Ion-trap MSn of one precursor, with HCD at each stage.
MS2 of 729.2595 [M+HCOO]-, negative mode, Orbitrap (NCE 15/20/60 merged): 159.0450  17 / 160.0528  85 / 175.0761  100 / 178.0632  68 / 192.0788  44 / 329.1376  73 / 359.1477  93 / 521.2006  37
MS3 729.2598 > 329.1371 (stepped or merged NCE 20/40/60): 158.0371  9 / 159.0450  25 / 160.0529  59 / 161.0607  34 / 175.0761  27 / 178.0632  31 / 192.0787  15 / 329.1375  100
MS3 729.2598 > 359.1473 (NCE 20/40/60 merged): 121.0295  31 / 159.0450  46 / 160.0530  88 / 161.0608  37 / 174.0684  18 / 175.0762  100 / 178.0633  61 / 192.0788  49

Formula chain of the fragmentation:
C33H45O18- -(C14H24O13)-> C19H21O5-
C33H45O18- -(C13H22O12)-> C20H23O6-
1. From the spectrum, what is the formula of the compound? C32H44O16
2. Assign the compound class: Lignans, neolignans and related compounds / Lignan glycosides
3. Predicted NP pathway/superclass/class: Shikimates and Phenylpropanoids > Lignans
4. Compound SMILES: c1(C2OCC(Cc3ccc(OC4OC(CO)C(O)C(O)C4O)c(OC)c3)C2CO)ccc(OC2OC(CO)C(O)C(O)C2O)c(OC)c1
5. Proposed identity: Clemastanin B
6. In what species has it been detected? Sedum sarmentosum
